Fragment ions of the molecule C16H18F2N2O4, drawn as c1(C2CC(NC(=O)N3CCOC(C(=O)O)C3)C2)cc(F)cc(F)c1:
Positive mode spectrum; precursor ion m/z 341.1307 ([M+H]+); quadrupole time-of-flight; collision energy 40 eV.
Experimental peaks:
strong (>30%): 86.061 [C4H8NO+]
medium (5-30%): 127.036 [C7H5F2+] 132.066 [C5H10NO3+] 167.067 [C10H9F2+]
weak (<5%): 130.051 [C5H8NO3+] 147.061 [C10H8F+]
